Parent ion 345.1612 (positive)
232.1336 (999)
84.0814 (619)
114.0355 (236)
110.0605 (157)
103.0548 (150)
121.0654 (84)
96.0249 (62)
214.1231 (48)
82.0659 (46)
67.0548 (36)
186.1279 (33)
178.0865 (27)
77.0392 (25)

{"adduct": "[M+H-2H2O]+", "formula": "C22H24N2O4", "smiles": "O=C(O)c1ccc(CCC(=O)N2CCCN(C(=O)c3ccccc3)CC2)cc1", "name": "4-[3-(4-benzoyl-1,4-diazepan-1-yl)-3-oxopropyl]benzoic acid", "instrument": "Bruker timsTOF Pro 2", "collision_energy": "stepped 20/40/60 eV", "ccs": "181.8"}
